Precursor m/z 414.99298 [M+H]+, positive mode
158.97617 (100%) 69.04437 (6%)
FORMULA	C18H14Cl4N2O
CLASS	Benzene and substituted derivatives / Benzylethers
SMILES	Clc1ccc(COC(Cn2ccnc2)c2ccc(Cl)cc2Cl)c(Cl)c1
NAME	Miconazole
INSTRUMENT	Orbitrap ID-X
COLLISION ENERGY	NCE 45
